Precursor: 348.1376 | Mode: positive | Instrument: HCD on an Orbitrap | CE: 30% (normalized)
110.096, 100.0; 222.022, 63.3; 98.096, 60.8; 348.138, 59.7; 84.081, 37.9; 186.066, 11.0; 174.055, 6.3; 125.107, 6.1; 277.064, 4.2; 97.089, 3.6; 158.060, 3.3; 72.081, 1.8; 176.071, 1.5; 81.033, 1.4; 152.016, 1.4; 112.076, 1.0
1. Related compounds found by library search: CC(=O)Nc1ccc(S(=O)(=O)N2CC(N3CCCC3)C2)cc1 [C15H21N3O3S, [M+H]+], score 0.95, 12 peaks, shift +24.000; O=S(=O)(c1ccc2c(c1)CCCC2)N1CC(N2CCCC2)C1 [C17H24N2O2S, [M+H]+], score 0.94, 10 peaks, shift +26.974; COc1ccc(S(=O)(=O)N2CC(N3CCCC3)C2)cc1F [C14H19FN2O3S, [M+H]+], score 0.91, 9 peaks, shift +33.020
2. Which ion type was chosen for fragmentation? [M+H]+
3. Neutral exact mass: 347.1304
4. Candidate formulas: C17H21N3O3S (-0.1 ppm), C25H17NO (-2.0 ppm), C10H27ClN5O2PS (-2.4 ppm), C11H22N7O2PS (+2.9 ppm); 38 CHNOPSFCl formulas within 5 ppm
5. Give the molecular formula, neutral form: C17H21N3O3S
6. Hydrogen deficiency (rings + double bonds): 9
7. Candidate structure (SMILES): Cc1nc(-c2ccc(S(=O)(=O)N3CC(N4CCCC4)C3)cc2)co1
